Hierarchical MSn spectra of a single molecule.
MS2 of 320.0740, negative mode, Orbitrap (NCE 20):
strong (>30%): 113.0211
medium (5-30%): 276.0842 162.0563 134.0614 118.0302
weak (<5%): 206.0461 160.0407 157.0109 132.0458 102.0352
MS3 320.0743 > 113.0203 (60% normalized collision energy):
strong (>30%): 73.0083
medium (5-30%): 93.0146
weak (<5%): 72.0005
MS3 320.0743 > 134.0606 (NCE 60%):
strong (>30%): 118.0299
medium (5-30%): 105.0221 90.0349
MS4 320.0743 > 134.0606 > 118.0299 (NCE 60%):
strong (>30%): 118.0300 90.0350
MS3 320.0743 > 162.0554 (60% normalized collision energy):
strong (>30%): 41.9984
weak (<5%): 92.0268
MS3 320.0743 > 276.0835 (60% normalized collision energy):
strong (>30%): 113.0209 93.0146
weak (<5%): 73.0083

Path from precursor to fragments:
C16H12F2NO4- -(C10H9NO4)-> C6H3F2-
C16H12F2NO4- -(C8H4F2O3)-> C8H8NO- -(CH4)-> C7H4NO-
C16H12F2NO4- -(C7H4F2O2)-> C9H8NO2-
C16H12F2NO4- -(CO2)-> C15H12F2NO2-
1. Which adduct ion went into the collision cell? [M-H]-
2. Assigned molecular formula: C16H13F2NO4
3. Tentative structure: COc1cc(CNC(=O)c2cc(F)ccc2F)ccc1C(=O)O
